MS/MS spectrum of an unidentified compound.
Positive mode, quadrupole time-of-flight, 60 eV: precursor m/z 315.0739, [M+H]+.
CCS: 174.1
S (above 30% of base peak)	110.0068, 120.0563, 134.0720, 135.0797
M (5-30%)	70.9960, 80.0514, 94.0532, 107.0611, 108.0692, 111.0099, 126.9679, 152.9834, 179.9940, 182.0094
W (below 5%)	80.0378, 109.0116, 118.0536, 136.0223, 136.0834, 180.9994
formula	C15H14N4S2
smiles	c1ncc2c(n1)CN(Cc1csc(-c3ccsc3)n1)CC2
